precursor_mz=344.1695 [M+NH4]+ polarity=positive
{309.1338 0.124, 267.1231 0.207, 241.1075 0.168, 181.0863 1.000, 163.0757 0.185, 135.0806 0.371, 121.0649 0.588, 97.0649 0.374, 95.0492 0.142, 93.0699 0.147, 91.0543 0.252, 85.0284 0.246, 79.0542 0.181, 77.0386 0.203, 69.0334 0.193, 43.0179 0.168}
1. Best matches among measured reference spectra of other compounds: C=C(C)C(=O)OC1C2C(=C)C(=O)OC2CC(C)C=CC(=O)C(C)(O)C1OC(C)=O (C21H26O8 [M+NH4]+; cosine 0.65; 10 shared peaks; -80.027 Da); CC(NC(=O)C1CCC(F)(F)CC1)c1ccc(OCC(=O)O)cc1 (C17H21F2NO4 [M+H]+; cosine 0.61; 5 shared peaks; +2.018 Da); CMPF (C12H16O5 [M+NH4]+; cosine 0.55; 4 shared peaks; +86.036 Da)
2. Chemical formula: C16H22O7
3. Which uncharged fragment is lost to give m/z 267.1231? C2H7NO2
4. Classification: Organic acids and derivatives > Carboxylic acids and derivatives > Tricarboxylic acids and derivatives
5. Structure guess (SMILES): C1(=O)CCC(OC(C)=O)C(O)C=CC(OC(=O)C=CC)C(C)O1
6. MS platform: Orbitrap ID-X, MSn scans merged into one pseudo-MS2
7. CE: merged NCE 15/20/40/60
